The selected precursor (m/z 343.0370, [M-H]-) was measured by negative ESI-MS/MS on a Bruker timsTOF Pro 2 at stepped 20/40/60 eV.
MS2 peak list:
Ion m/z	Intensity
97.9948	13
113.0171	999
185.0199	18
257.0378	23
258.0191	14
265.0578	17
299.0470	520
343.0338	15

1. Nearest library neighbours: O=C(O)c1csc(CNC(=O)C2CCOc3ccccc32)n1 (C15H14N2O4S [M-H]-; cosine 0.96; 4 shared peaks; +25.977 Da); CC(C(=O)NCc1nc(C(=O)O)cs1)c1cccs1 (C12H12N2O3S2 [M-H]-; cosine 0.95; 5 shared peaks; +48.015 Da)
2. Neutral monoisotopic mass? 344.0442
3. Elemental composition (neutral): C14H11F3N2O3S
4. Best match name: 2-({2-[2-(trifluoromethyl)phenyl]acetamido}methyl)-1,3-thiazole-4-carboxylic acid
5. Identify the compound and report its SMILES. O=C(Cc1ccccc1C(F)(F)F)NCc1nc(C(=O)O)cs1
